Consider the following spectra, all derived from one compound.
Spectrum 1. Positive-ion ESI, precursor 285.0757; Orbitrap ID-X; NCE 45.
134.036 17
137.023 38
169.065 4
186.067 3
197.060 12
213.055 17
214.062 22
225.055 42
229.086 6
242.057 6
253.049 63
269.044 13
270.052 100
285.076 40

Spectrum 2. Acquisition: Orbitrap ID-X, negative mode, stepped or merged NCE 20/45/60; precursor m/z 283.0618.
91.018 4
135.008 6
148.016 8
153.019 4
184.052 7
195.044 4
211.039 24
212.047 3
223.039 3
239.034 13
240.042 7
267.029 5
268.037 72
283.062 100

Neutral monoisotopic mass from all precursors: 284.0684 from 285.0757 as [M+H]+, 284.0691 from 283.0618 as [M-H]-.
1. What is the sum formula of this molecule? C16H12O5
2. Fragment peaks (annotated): from the [M+H]+ precursor, 270.052 C15H10O5+; 269.044 C15H9O5+; 253.049 C15H9O4+; 225.055 C14H9O3+; 134.036 C8H6O2+
3. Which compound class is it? Phenylpropanoids and polyketides > Isoflavonoids
4. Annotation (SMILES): COc1cc(-c2coc3cc(O)ccc3c2=O)ccc1O
5. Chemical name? 3'-Methoxydaidzein
6. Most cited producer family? Fabaceae
